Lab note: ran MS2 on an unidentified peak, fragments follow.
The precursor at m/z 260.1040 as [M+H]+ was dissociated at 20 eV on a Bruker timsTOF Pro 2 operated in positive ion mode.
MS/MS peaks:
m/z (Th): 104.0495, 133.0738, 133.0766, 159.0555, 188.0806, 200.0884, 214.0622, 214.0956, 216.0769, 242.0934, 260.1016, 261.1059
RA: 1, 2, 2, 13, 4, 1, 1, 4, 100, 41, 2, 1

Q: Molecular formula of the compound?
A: C13H13N3O3
Q: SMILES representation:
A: Cc1ccc(-c2noc(C3NC(=O)OC3C)n2)cc1
